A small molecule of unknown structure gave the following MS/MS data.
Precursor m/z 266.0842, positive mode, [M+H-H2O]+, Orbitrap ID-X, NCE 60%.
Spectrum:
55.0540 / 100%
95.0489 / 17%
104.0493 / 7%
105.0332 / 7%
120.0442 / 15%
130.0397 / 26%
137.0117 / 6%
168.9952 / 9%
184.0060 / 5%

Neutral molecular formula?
C13H17NO4S
Can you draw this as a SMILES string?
CC1CCCCN1S(=O)(=O)c1ccccc1C(=O)O
